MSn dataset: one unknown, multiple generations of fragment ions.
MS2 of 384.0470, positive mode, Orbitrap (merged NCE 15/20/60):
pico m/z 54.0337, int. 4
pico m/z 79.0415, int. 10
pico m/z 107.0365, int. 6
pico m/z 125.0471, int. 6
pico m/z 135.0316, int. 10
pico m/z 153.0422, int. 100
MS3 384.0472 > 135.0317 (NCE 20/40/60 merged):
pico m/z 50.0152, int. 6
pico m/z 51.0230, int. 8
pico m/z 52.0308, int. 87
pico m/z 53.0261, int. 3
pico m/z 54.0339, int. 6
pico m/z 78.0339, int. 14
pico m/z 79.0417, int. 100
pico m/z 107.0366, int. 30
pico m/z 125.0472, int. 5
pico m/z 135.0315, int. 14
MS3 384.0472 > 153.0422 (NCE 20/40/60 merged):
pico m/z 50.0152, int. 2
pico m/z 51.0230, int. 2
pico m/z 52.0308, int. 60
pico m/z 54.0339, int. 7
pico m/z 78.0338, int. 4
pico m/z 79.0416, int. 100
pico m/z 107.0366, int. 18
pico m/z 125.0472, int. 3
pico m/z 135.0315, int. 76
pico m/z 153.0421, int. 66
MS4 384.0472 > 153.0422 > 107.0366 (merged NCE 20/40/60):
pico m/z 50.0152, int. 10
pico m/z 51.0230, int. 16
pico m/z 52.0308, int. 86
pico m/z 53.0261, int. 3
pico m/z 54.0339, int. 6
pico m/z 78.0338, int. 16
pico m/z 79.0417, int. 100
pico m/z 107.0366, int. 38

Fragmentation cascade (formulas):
C15H9F7NO3+ -(C8H4F7O)-> C7H5NO2+
C15H9F7NO3+ -(C8H2F7)-> C7H7NO3+ -(CH2O2)-> C6H5NO+
What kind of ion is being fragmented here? [M+H]+
Neutral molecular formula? C15H8F7NO3
Give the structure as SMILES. O=C(O)c1cc(NCc2c(F)c(F)c(C(F)(F)F)c(F)c2F)ccc1O
What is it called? Nelonemdaz
